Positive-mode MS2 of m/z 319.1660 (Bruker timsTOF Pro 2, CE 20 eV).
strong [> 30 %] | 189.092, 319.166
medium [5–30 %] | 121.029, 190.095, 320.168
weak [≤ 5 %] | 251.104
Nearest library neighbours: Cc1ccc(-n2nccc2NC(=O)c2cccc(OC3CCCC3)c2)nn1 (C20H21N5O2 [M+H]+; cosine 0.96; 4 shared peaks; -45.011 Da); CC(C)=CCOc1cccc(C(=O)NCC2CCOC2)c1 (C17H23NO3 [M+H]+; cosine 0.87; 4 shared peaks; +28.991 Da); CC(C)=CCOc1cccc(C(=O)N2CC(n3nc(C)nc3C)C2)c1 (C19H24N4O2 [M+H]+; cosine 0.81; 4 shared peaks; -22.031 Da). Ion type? [M+H]+. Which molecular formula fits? C17H22N2O4. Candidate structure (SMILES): NC(=O)C1(O)CCN(C(=O)c2cccc(OC3CCCC3)c2)C1.
